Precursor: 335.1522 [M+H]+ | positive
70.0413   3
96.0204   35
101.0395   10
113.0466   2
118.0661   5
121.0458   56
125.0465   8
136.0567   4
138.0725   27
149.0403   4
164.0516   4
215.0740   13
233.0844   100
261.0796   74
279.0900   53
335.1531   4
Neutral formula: C16H19FN4O3
Can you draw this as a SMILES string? CC(C)(C)n1cnc(C(=O)NCC(C(=O)O)c2ccc(F)cc2)n1
Which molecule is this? 3-[(1-tert-butyl-1H-1,2,4-triazol-3-yl)formamido]-2-(4-fluorophenyl)propanoic acid
MS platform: Bruker timsTOF Pro 2
Collision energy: stepped 20/40/60 eV
CCS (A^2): 179.7
